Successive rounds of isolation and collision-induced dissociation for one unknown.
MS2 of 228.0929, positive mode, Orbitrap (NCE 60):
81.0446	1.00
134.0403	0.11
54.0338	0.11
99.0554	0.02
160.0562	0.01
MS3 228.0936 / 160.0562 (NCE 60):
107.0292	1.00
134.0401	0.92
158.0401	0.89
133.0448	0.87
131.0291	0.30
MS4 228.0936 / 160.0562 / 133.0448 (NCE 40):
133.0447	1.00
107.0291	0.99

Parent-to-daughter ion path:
C13H11FN3+, minus C3H4N2 gives C10H7FN+, minus CHN gives C9H6F+
Question: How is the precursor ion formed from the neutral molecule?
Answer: [M+H]+
Question: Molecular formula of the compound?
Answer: C13H10FN3
Question: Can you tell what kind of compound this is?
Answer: Benzene and substituted derivatives / Benzonitriles
Question: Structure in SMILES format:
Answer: N#Cc1ccc(C2CCc3cncn32)c(F)c1
Question: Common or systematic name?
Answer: osilodrostat
